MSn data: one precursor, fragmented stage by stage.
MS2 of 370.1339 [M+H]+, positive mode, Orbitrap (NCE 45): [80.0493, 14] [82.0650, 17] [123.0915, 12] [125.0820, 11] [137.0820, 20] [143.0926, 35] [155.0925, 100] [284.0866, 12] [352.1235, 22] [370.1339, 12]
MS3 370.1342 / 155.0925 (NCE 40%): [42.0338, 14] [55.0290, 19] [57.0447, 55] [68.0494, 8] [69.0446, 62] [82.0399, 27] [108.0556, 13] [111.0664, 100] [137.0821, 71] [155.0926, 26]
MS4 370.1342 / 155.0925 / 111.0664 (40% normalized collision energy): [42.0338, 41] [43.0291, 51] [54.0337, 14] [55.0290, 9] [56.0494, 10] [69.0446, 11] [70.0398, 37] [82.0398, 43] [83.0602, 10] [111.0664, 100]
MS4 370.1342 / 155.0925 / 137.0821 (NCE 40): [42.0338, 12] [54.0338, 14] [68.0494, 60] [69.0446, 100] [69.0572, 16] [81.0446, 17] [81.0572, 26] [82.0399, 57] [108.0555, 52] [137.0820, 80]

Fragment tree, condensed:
C15H21FN5O3S+, minus C9H10FNO2S gives C6H11N4O+, minus C2H4O gives C4H7N4+
C15H21FN5O3S+, minus C9H10FNO2S gives C6H11N4O+, minus H2O gives C6H9N4+
- Give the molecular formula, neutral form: C15H20FN5O3S
- Structure, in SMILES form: CC(O)c1nnc(N2CCN(S(=O)(=O)c3ccc(F)cc3)CC2)n1C
